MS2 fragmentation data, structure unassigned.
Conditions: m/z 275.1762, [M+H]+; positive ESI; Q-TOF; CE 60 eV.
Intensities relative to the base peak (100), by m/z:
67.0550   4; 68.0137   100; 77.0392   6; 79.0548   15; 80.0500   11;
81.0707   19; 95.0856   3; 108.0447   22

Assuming [M+H]+, what neutral mass results? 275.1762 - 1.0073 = 274.1689 Da.
Elemental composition C16H22N2O2 (+2.9 ppm, RDBE 7), picked from 9 formulas within 10 ppm.
Proposed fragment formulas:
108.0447 C6H6NO+, loss of C10H17NO
81.0707 C6H9+, loss of C10H14N2O2
80.0500 C5H6N+, loss of C11H17NO2
79.0548 C6H7+, loss of C10H16N2O2
77.0392 C6H5+, loss of C10H18N2O2
68.0137 C3H2NO+, loss of C13H21NO
67.0550 C5H7+, loss of C11H16N2O2
Candidate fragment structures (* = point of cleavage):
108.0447 *c1conc1C1CC1
68.0137 *c1conc1*
67.0550 *C1(*)CCCC1
The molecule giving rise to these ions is O=C(c1conc1C1CC1)N1CCCC2(CCCC2)C1 (C16H22N2O2).
